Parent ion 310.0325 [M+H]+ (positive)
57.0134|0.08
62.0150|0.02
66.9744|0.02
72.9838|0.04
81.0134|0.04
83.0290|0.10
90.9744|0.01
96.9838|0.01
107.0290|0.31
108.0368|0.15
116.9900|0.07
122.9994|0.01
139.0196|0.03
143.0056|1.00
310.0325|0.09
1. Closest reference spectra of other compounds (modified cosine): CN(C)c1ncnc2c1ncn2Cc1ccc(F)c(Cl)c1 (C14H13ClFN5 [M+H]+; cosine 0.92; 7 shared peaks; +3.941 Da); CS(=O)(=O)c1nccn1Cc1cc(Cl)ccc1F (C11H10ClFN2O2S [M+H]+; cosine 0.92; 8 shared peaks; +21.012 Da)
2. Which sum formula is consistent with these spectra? C12H9ClFN5S
3. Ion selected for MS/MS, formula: C12H10ClFN5S+
4. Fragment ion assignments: 143.0056 C7H5ClF+; 108.0368 C7H5F+; 107.0290 C7H4F+
5. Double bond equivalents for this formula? 10
6. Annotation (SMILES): n1(C)nnc2c(SCc3c(F)cccc3Cl)ncnc21
7. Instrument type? Orbitrap ID-X, MSn scans merged into one pseudo-MS2
8. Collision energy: stepped or merged NCE 20/30/40/60
